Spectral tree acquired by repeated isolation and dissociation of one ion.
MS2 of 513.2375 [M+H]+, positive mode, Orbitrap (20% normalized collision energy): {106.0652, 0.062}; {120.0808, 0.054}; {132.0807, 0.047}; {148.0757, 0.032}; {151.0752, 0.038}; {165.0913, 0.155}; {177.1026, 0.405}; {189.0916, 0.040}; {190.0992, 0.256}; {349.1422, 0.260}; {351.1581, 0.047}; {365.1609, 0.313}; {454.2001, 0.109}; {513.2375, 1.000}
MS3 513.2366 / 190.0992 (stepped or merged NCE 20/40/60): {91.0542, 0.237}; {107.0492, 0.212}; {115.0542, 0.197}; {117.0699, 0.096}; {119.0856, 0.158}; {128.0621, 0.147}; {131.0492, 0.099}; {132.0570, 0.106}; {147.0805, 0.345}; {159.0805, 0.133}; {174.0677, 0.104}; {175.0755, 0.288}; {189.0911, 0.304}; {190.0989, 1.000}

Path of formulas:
C29H32F3N2O3+, minus C17H18F3N2O gives C12H14O2+
1. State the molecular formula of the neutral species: C29H31F3N2O3
2. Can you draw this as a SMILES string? CNC(=O)C(c1ccccc1)N1CCc2cc(OC)c(OC)cc2C1CCc1ccc(C(F)(F)F)cc1
3. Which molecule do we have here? Almorexant
